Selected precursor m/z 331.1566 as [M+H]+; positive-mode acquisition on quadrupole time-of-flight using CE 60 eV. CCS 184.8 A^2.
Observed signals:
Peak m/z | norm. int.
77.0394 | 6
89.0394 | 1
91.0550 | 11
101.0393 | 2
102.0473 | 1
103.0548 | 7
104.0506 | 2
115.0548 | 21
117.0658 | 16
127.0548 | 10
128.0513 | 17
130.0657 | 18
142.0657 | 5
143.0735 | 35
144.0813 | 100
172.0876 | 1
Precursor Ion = C20H19N4O+
Fragments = 144.0813 C10H10N+; 143.0735 C10H9N+; 115.0548 C9H7+
Diagnostic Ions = 77.0394 = phenyl
Formula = C20H18N4O
Rdbe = 14
Smiles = Cc1cc2ccccc2n1CC(=O)Nc1ccc(-c2cc[nH]n2)cc1
